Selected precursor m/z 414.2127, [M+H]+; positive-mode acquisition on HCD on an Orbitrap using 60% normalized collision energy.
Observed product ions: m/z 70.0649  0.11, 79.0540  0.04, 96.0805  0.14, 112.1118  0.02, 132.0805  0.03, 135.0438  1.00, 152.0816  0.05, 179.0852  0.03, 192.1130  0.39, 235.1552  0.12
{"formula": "C21H27N5O4", "smiles": "C1Oc2ccc(CNC(=O)CN3CCC(c4nn(C)c(=O)n4C4CC4)CC3)cc2O1"}
